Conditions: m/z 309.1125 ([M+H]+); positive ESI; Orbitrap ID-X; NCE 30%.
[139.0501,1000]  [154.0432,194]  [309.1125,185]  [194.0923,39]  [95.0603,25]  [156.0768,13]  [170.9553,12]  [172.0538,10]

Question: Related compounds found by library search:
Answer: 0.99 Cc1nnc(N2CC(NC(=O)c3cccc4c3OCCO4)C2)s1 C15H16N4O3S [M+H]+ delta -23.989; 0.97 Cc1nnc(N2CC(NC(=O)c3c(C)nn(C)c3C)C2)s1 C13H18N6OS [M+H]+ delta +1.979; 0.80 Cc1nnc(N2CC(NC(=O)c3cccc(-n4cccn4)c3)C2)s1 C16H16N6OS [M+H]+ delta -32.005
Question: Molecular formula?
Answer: C12H16N6O2S
Question: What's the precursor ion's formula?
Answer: C12H17N6O2S+
Question: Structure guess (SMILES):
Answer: O=C(NC1CN(c2nnc(C)s2)C1)c1cn(C)nc1OC
